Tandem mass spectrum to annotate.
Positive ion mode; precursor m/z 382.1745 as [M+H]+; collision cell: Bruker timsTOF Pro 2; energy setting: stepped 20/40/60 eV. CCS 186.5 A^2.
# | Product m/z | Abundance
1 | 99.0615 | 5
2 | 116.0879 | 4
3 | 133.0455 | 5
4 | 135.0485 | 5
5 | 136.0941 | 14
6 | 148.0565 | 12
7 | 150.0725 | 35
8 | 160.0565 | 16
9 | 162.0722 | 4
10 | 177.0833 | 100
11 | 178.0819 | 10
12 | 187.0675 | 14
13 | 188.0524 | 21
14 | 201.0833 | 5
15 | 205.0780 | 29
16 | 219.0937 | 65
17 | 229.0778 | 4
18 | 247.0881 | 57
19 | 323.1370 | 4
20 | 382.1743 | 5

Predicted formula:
C19H22F3N3O2
Structure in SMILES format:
CC(=O)NC(Cc1c[nH]c2cc(F)ccc12)C(=O)NC1CCC(F)(F)CC1
